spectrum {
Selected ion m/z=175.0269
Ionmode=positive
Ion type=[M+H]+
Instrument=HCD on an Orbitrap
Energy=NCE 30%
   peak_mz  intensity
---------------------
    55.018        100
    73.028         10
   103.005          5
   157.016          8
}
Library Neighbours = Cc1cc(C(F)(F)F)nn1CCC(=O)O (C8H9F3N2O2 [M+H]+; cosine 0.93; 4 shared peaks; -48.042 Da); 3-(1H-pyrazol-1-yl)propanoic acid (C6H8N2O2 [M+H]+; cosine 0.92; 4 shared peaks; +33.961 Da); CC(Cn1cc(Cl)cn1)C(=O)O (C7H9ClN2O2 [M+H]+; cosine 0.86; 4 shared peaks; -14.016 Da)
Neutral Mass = 174.0196
Formula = C6H7ClN2O2
Smiles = O=C(O)CCn1cc(Cl)cn1
Name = 3-(4-chloro-1H-pyrazol-1-yl)propanoic acid
